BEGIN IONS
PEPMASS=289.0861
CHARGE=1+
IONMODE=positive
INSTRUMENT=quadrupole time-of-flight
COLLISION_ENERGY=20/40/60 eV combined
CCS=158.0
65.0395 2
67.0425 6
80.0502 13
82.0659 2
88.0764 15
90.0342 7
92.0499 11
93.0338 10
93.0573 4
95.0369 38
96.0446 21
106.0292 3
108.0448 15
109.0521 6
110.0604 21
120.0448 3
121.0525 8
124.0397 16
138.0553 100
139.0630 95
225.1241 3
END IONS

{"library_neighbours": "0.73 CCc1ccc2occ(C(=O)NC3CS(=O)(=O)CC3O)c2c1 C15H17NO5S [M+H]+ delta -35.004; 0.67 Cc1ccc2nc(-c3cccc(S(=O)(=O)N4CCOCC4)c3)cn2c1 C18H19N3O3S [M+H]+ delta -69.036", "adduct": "[M+H]+", "formula": "C11H16N2O5S", "fragments": "139.0630 C7H9NO2+; 138.0553 C7H8NO2+; 110.0604 C6H8NO+; 96.0446 C5H6NO+; 95.0369 C5H5NO+", "smiles": "COc1cccc(NS(=O)(=O)N2CCOCC2)c1O"}
